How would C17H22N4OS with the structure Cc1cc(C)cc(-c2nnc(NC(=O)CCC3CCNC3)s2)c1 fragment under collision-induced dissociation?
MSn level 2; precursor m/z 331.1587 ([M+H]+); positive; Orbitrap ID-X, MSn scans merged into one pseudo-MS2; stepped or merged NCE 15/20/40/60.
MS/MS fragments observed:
43.0291:152 47.9903:80 59.9903:26 75.0011:310 79.0542:30[C6H7+] 82.0650:367[C5H8N+] 89.0385:35[C7H5+] 95.0491:25[C6H7O+] 105.0698:40[C8H9+] 116.0494:95 126.0911:212[C7H12NO+] 131.0729:102 132.0807:113 147.0917:25 164.0528:153 206.0747:999[C10H12N3S+]
